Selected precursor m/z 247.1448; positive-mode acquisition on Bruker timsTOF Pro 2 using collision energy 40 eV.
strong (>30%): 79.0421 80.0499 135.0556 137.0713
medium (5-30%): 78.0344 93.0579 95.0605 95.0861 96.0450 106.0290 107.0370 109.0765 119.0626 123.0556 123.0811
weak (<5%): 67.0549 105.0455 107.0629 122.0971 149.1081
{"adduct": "[M+H]+", "formula": "C14H18N2O2", "fragments": "137.0713 C7H9N2O+, 135.0556 C7H7N2O+, 123.0556 C6H7N2O+, 107.0370 C6H5NO+, 96.0450 C5H6NO+, 95.0861 C7H11+, 80.0499 C5H6N+, 79.0421 C5H5N+", "name": "N-{[2-(prop-1-en-2-yl)oxolan-3-yl]methyl}pyridine-4-carboxamide", "smiles": "C=C(C)C1OCCC1CNC(=O)c1ccncc1"}
